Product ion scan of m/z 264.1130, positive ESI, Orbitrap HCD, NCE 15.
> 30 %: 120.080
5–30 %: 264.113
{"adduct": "[M+H-H2O]+", "candidate_formulas": "C8H16F5N3O2 (+0.1 ppm), C16H15N3O2 (-0.5 ppm), C8H17ClFN7O (-1.5 ppm), C11H15F4N3O (+4.1 ppm), C13H16FN3O3 (-4.6 ppm); 13 CHNOPSFCl formulas within 5 ppm", "formula": "C16H15N3O2", "fragments": "120.080 C8H10N+", "smiles": "C(=O)(NCC(O)c1ccccc1)Nc1ccc(C#N)cc1"}
